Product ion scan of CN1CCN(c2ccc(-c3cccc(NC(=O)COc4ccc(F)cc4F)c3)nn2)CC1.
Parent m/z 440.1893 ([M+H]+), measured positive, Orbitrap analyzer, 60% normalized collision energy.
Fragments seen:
m/z:56.049 int:5 annotation:C3H6N+; m/z:70.065 int:10 annotation:C4H8N+; m/z:82.065 int:6 annotation:C5H8N+; m/z:84.081 int:10 annotation:C5H10N+; m/z:97.076 int:17 annotation:C5H9N2+; m/z:150.102 int:22 annotation:C8H12N3+; m/z:199.098 int:5 annotation:C11H11N4+; m/z:211.110 int:11 annotation:C13H13N3+; m/z:212.105 int:14 annotation:C12H12N4+; m/z:241.108 int:14 annotation:C13H13N4O+; m/z:253.108 int:100 annotation:C14H13N4O+; m/z:268.168 int:4; m/z:269.163 int:15; m/z:279.124 int:22 annotation:C16H15N4O+; m/z:294.147 int:5; m/z:310.166 int:91 annotation:C17H20N5O+
